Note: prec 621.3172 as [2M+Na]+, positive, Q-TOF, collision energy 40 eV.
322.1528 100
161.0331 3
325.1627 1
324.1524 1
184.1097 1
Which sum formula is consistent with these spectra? C17H21N3O2. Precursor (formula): C34H42N6NaO4+. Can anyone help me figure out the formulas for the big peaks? 322.1528 C17H21N3NaO2+. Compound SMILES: Cc1cc(CNC(=O)N2CCC(Cc3ccccc3)C2)no1.
